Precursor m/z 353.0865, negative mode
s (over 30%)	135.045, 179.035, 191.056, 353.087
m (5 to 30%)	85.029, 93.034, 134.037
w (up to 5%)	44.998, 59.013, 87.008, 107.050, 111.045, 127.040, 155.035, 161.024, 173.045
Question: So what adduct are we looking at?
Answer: [M-H]-
Question: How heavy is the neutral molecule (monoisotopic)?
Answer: 354.0951
Question: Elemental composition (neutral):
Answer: C16H18O9
Question: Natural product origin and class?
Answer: Shikimates and Phenylpropanoids > Phenylpropanoids (C6-C3)
Question: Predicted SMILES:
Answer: c1c(C=CC(=O)OC2CC(O)(C(=O)O)CC(O)C2O)ccc(O)c1O
Question: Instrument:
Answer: Orbitrap ID-X
Question: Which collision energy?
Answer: NCE 20/30/60 merged
